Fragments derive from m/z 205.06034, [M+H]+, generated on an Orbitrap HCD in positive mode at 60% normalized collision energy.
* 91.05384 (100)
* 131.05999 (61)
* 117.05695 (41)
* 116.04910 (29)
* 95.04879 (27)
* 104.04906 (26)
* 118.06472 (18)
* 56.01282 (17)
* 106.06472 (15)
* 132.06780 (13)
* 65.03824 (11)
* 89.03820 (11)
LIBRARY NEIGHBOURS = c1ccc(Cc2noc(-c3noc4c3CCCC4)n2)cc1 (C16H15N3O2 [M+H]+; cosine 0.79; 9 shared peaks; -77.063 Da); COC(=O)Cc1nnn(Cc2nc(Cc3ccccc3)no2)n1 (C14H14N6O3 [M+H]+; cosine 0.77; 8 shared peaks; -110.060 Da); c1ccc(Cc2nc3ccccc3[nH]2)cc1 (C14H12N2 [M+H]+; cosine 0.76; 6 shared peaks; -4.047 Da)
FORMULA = C10H8N2O3
FRAGMENTS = 132.06780 C8H8N2+; 131.05999 C8H7N2+; 95.04879 C6H7O+; 89.03820 C7H5+
NAME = 4-(2-oxo-2,3-dihydro-1H-imidazol-1-yl)benzoic acid
SMILES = O=C(O)c1ccc(-n2cc[nH]c2=O)cc1
